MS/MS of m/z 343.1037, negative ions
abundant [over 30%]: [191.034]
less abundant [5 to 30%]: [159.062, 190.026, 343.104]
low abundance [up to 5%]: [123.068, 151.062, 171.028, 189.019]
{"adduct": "[M-H]-", "formula": "C17H17FN4OS", "fragments": "191.034 C11H8FS-, 190.026 C11H7FS-, 189.019 C11H6FS-, 151.062 C6H7N4O-", "smiles": "Cc1sc(C(=O)NCc2nnc(C)n2C)cc1-c1ccc(F)cc1", "instrument": "Bruker timsTOF Pro 2", "collision_energy": "20/40/60 eV combined", "ccs": "190.4"}
